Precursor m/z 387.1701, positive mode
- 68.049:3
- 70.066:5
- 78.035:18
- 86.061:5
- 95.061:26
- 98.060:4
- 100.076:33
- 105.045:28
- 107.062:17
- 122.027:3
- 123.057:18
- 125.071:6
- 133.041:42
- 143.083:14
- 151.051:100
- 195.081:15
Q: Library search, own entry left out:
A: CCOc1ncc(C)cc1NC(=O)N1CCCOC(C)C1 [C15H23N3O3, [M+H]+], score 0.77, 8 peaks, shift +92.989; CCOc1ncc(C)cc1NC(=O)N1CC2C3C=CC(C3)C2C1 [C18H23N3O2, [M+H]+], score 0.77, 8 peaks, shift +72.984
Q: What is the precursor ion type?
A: [M+H]+
Q: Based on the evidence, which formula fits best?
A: C16H26N4O5S
Q: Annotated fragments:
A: 151.051 C7H7N2O2+; 133.041 C7H5N2O+; 123.057 C6H7N2O+; 107.062 C6H7N2+; 105.045 C6H5N2+; 100.076 C5H10NO+; 95.061 C5H7N2+; 78.035 C5H4N+
Q: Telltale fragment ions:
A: 100.076 = methylene-morpholinium
Q: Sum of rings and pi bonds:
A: 6
Q: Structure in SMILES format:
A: C(C)(C)Oc1ncc(C)cc1NC(=O)N1CCOCC1CNS(C)(=O)=O
Q: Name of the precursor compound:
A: 3-(methanesulfonamidomethyl)-N-[5-methyl-2-(propan-2-yloxy)pyridin-3-yl]morpholine-4-carboxamide
Q: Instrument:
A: Bruker timsTOF Pro 2
Q: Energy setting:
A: 60 eV
Q: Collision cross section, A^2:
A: 186.8
